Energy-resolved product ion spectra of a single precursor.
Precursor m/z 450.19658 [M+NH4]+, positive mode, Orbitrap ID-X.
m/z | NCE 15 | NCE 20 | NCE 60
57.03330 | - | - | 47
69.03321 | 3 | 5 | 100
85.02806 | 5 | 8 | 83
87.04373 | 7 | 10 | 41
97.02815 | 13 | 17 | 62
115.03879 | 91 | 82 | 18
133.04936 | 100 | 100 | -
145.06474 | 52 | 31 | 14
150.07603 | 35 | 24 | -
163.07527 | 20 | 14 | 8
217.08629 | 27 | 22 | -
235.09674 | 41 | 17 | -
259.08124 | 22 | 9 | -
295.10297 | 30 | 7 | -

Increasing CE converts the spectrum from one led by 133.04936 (C5H9O4+) to one led by 69.03321 (C4H5O+).
Q: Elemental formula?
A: C19H28O11
Q: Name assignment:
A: Darendoside A
Q: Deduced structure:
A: OCC1OC(OCCc2ccc(O)cc2)C(OC2OCC(O)(CO)C2O)C(O)C1O
Q: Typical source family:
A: Lamiaceae
